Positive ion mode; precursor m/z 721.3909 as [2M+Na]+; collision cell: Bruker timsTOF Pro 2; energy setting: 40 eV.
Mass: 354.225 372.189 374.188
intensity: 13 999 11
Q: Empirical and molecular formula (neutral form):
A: C18H27N3O4
